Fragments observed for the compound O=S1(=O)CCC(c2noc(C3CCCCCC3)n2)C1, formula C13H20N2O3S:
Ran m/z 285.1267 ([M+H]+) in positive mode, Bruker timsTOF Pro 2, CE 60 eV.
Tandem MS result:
       MZ      Int. assignment
   77.039      0.20
   79.054      0.17
   95.061      0.82   C5H7N2+
   97.040      0.33  C4H5N2O+
   97.077      0.17   C5H9N2+
   97.101      1.00    C7H13+
  119.017      0.49  C4H7O2S+
  193.132      0.16 C11H17N2O+
